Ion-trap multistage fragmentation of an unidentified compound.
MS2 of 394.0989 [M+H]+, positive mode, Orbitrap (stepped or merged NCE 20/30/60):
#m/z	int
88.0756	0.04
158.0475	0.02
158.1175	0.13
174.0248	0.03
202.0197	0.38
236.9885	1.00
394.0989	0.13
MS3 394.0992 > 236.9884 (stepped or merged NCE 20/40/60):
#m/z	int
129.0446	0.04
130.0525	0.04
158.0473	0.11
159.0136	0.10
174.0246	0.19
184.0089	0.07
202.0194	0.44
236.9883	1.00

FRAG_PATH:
C18H21ClN3O3S+ -(C8H15NO2)-> C10H6ClN2OS+
FORMULA	C18H20ClN3O3S
SMILES	CC1CN(C(=O)Nc2cccnc2-c2ccc(Cl)s2)CC2(CCOC2)O1
